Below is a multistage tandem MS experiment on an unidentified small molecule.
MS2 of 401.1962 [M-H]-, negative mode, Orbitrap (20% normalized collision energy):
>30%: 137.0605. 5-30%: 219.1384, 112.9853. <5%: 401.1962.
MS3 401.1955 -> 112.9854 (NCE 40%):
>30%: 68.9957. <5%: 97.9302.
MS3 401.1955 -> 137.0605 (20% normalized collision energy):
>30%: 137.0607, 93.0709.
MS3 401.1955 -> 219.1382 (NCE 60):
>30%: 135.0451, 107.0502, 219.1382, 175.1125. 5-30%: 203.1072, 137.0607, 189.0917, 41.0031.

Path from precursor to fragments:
C23H29O6- -(C15H20O4)-> C8H9O2-
C23H29O6- -(C9H10O4)-> C14H19O2-
{"formula": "C23H30O6", "np_class": "Terpenoids > Sesquiterpenoids", "smiles": "CC=CC=CC=CC(=O)OC1C=C(C=O)C(O)(C(=O)O)C2(C)CCCC(C)(C)C12", "name": "Ustusoic acid B"}
